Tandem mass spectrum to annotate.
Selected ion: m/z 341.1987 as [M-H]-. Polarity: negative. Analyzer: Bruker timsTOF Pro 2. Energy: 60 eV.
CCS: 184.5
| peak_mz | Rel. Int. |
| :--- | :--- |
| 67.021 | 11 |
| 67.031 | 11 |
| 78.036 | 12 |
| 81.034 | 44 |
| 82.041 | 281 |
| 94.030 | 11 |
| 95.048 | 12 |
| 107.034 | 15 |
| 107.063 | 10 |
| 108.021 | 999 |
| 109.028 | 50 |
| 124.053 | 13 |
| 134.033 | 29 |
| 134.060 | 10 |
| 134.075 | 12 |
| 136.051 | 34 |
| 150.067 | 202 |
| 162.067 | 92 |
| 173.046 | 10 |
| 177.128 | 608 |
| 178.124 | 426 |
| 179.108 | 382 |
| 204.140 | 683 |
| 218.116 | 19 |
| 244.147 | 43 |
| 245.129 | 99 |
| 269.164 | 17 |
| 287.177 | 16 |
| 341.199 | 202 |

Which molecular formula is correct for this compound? C19H26N4O2. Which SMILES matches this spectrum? O=C(Nc1cn[nH]c1)C1CCCN1C(=O)C12CC3CC(CC(C3)C1)C2.
